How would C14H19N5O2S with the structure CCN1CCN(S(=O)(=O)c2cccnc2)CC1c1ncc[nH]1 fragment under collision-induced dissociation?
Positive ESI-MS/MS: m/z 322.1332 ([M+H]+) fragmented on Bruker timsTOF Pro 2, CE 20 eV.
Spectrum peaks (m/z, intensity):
Mass | 69.0458 | 111.0925 | 254.0962 | 322.1349
INTENSITY | 8 | 13 | 100 | 25
assignment | C3H5N2+ | C6H11N2+ | C11H16N3O2S+ | C14H20N5O2S+
